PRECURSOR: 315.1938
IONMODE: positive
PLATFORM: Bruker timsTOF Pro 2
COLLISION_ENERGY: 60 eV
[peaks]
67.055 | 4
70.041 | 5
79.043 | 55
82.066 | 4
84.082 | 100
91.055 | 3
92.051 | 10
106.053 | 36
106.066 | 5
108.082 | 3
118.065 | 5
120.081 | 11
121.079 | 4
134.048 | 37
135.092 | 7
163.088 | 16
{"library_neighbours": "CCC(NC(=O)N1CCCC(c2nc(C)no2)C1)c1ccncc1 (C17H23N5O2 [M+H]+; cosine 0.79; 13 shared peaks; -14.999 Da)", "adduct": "[M+H]+", "formula": "C16H22N6O", "diagnostic_ions": "84.082 = tetrahydropyridinium (piperidine type)", "name": "N-[1-(pyridin-4-yl)propyl]-3-(1H-1,2,4-triazol-1-yl)piperidine-1-carboxamide", "smiles": "CCC(NC(=O)N1CCCC(n2cncn2)C1)c1ccncc1"}
